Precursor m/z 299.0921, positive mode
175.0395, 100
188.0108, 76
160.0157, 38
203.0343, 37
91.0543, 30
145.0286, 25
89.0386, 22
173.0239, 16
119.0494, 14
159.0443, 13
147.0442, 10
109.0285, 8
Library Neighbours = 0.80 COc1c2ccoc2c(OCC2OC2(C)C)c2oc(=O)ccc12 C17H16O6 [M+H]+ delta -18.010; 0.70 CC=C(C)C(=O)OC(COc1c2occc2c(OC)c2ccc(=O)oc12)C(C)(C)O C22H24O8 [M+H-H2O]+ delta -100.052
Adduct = [M+H-H2O]+
Formula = C17H16O6
Precursor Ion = C17H15O5+
Class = Coumarins and derivatives / Furanocoumarins
Np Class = Shikimates and Phenylpropanoids > Coumarins > Furocoumarins
Name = Apaensin
Smiles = C=C(C)C(O)COc1c2ccoc2c(OC)c2oc(=O)ccc12
Instrument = Orbitrap ID-X
Collision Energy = 60% (normalized)
